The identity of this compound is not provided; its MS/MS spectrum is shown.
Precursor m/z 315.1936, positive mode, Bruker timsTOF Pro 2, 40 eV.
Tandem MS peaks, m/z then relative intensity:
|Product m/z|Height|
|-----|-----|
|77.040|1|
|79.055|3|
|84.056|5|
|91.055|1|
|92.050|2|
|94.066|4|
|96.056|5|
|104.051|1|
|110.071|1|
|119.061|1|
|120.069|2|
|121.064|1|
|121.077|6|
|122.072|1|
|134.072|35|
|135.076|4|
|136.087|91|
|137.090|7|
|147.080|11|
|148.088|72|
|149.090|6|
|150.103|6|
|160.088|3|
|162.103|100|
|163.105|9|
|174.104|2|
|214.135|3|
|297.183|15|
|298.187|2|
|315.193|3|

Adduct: [M+H]+
Precursor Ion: C16H23N6O+
Neutral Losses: H2O (water) to 297.183
Formula: C16H22N6O
Smiles: C1C(c2nnc(C)[nH]2)CC(O)C1CNc1cc2c(nn1)CCC2
